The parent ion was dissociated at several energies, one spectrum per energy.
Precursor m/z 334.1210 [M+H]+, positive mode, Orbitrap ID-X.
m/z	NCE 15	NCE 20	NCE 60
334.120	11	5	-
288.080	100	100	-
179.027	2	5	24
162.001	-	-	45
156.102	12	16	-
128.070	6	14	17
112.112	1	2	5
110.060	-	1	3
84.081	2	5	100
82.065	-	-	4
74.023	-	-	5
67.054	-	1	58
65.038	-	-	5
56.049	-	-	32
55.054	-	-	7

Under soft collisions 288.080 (C14H14N3O2S+) leads; under hard collisions 84.081 (C5H10N+) leads.
fragments	288.080 C14H14N3O2S+; 179.027 C8H7N2OS+; 162.001 C8H4NOS+; 156.102 C8H14NO2+; 128.070 C6H10NO2+; 84.081 C5H10N+; 67.054 C5H7+; 56.049 C3H6N+
formula	C16H19N3O3S
smiles	CCOC(=O)N1CCC(n2c(=S)[nH]c3ccccc3c2=O)CC1
name	ethyl 4-(4-oxo-2-thioxo-1,4-dihydro-3(2H)-quinazolinyl)-1-piperidinecarboxylate
